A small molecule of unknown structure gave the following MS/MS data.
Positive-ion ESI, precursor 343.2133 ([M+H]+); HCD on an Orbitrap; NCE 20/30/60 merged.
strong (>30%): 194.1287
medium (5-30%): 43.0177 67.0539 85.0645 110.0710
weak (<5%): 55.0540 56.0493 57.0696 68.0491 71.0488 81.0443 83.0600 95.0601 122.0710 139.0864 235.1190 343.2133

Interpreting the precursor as [M+H]+ gives M = 343.2133 - 1.0073, i.e. 342.2060 Da.
Candidates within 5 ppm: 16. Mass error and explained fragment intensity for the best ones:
C19H26N4O2 +1.3 ppm, 100%
C16H27FN4O3 -2.0 ppm, 99%
C9H24F2N10O2 +2.5 ppm, 84%
C14H27ClN8 +3.8 ppm, 88%
C9H27FN10OS -4.0 ppm, 84%
Tied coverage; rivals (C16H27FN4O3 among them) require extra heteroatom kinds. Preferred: C19H26N4O2, +1.3 ppm, RDBE 9.
Going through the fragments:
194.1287 C10H16N3O+, loss of C9H11NO
110.0710 C5H8N3+, loss of C14H19NO2
85.0645 C5H9O+, loss of C14H18N4O
83.0600 C4H7N2+, loss of C15H20N2O2
67.0539 C5H7+, loss of C14H20N4O2
57.0696 C4H9+, loss of C15H18N4O2; butyl cation
43.0177 C2H3O+, loss of C17H24N4O
Q: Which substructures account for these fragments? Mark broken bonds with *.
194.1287 *C(C)Nc1cnn(CC2CCCO2)c1
110.0710 *C(C)Nc1cnn(*)c1
85.0645 *CC1CCCO1
83.0600 *Cn1cc(*)cn1
These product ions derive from Cc1ccc(NC(=O)C(C)Nc2cnn(CC3CCCO3)c2)cc1C, molecular formula C19H26N4O2.
